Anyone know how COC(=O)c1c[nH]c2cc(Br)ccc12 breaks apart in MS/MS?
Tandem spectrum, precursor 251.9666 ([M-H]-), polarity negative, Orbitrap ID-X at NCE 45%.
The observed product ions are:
strong (>30%): 78.9182 251.9657
medium (5-30%): 192.9524 219.9394
weak (<5%): 172.0395 221.9550 236.9422
